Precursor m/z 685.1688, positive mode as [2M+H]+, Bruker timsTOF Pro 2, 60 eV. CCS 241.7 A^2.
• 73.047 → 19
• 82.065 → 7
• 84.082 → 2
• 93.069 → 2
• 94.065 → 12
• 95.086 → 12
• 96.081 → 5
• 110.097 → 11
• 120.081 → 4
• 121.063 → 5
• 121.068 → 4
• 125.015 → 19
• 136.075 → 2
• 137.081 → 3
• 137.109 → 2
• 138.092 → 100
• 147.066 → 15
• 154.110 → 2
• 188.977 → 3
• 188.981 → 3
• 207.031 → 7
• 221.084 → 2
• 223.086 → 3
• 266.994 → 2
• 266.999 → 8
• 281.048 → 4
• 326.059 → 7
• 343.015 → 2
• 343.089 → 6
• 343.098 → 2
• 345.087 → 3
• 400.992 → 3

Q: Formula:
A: C15H19ClN2O3S
Q: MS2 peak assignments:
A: 266.999 C11H8ClN2O2S+; 138.092 C8H12NO+; 125.015 C7H6Cl+; 121.063 C8H9O+; 110.097 C7H12N+; 95.086 C7H11+; 94.065 C6H8N+; 82.065 C5H8N+
Q: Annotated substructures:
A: lactam; sulfonamide; benzene ring; aryl chloride
Q: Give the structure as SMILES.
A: Cc1c(Cl)cccc1S(=O)(=O)NC1CCC(=O)NC12CCC2
Q: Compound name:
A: 3-chloro-2-methyl-N-{6-oxo-5-azaspiro[3.5]nonan-9-yl}benzene-1-sulfonamide
